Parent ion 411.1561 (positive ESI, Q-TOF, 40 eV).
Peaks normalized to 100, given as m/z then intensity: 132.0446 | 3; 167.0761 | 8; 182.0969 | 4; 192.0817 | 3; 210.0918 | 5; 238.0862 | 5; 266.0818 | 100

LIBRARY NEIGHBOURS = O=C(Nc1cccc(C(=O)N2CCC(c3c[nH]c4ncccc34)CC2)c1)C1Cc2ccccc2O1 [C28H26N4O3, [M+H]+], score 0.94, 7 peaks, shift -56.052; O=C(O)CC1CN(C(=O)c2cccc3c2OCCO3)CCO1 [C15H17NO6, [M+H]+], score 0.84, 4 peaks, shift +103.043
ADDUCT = [M+H]+
FORMULA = C22H22N2O6
FRAGMENTS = 266.0818 C16H12NO3+, 238.0862 C15H12NO2+, 210.0918 C14H12NO+, 192.0817 C14H10N+, 182.0969 C13H12N+, 132.0446 C8H6NO+
SMILES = O=C(Nc1cccc(C(=O)N2CCC(O)(C(=O)O)CC2)c1)C1Cc2ccccc2O1
